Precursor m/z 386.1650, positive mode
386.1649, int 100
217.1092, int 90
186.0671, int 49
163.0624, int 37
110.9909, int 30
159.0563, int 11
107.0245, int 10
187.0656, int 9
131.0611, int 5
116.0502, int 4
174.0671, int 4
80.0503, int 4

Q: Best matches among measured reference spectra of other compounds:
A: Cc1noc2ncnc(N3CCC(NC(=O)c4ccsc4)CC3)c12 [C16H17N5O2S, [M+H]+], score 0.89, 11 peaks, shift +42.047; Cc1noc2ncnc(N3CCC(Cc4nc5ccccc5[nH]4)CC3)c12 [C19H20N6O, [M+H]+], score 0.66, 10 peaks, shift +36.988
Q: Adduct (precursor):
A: [M+H]+
Q: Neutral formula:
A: C19H23N5O2S
Q: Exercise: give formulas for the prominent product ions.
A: 217.1092 C11H13N4O+, 186.0671 C10H8N3O+, 174.0671 C9H8N3O+, 163.0624 C7H7N4O+, 110.9909 C5H3OS+, 80.0503 C5H6N+
Q: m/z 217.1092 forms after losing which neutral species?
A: C8H11NOS
Q: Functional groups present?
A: amide, piperidine, thiophene, pyrimidine
Q: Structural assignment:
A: n1cnc2onc(C)c2c1N1CCC(N(CCC)C(=O)c2cccs2)CC1
Q: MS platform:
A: Bruker timsTOF Pro 2
Q: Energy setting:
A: stepped 20/40/60 eV
Q: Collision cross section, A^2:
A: 190.6
